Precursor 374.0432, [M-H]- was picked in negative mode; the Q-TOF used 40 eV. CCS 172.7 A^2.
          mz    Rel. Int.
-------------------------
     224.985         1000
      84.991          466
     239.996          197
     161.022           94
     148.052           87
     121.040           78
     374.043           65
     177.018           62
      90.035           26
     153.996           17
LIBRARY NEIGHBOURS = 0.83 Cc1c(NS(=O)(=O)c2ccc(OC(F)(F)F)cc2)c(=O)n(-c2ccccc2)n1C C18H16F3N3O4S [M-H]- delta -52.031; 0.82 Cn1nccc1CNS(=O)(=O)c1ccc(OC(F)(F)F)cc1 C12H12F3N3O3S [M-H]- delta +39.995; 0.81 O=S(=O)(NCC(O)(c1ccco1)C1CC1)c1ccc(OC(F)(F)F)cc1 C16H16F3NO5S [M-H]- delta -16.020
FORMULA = C14H12F3N3O4S
FRAGMENTS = 239.996 C7H5F3NO3S-, 224.985 C7H4F3O3S-, 161.022 C7H4F3O-, 148.052 C7H6N3O-, 84.991 CF3O-
SMILES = O=c1[nH]cnc2c1CCN(S(=O)(=O)c1cccc(OC(F)(F)F)c1)C2
